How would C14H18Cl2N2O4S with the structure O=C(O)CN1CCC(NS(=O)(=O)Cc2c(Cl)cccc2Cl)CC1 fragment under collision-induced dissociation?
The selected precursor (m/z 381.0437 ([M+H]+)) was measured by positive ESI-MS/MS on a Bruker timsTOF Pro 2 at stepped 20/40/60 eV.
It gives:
	88.0401: 6 C3H6NO2+
	96.0814: 7 C6H10N+
	114.0557: 3 C5H8NO2+
	114.0919: 4 C6H12NO+
	123.0003: 6 C7H4Cl+
	142.0868: 37 C7H12NO2+
	158.9768: 100 C7H5Cl2+
	317.0823: 3
	381.0445: 38 C14H19Cl2N2O4S+
CCS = 178.6
